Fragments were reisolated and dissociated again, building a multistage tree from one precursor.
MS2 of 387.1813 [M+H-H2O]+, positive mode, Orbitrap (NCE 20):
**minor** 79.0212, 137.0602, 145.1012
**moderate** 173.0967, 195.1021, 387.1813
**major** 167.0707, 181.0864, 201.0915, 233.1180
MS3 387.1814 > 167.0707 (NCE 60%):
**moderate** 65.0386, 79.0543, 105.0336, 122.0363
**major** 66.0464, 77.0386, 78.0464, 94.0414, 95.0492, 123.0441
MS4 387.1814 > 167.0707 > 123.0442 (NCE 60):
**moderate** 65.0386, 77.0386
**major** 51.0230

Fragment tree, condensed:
C22H27O6+ -(C13H16O3)-> C9H11O3+ -(C2H4O)-> C7H7O2+
From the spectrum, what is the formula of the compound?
C22H28O7
NP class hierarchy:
Shikimates and Phenylpropanoids / Lignans / Furanoid lignans
Connectivity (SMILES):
COc1cc(C2OC(c3cc(OC)c(O)c(OC)c3)C(C)C2C)cc(OC)c1O
Library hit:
Fragransin B2
